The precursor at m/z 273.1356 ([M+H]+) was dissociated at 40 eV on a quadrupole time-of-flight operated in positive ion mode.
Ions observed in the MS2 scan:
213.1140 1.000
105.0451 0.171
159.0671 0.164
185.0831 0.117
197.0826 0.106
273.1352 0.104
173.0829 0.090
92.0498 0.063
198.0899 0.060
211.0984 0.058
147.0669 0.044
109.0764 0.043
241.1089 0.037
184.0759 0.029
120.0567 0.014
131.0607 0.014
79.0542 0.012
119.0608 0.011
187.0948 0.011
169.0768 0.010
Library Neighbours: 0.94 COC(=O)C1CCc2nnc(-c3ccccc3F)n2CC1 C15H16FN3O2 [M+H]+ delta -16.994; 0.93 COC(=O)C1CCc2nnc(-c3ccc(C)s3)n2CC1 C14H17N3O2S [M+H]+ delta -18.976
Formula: C14H16N4O2
Smiles: C1CC(C(=O)OC)CCn2c1nnc2-c1cccnc1
